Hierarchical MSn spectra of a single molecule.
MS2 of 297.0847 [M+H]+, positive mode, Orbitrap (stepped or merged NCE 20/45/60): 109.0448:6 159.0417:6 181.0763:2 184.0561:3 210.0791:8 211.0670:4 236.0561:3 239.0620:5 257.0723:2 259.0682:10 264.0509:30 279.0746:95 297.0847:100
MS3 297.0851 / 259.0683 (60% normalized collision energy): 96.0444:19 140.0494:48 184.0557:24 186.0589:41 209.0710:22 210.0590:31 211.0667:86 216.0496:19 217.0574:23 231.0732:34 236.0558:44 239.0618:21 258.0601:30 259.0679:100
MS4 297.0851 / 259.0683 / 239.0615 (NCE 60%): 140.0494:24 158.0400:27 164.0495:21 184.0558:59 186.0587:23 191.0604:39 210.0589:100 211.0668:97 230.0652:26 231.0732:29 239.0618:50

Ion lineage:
C14H12F3N2O2+, minus FH3O gives C14H9F2N2O+, minus FH gives C14H8FN2O+
Formula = C14H11F3N2O2
Smiles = Cc1c(Nc2ncccc2C(=O)O)cccc1C(F)(F)F
Name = Flunixin
